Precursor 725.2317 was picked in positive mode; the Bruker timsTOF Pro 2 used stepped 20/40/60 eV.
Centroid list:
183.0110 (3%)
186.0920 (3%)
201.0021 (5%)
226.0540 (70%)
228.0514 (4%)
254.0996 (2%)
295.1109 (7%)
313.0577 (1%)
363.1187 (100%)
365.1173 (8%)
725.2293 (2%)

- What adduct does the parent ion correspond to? [2M+H]+
- Neutral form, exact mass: 362.1112
- Precursor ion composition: C30H41F4N4O8S2+
- What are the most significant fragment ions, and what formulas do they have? 183.0110 C8H7O3S+
- What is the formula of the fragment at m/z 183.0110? C8H7O3S+
- Deduce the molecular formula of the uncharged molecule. C15H20F2N2O4S
- Calc. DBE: 6
- Present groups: amide, sulfonamide, benzene ring, pyrrolidine
- Which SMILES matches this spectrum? CCNS(=O)(=O)c1ccc(C)c(C(=O)N2CCC(OC(F)F)C2)c1
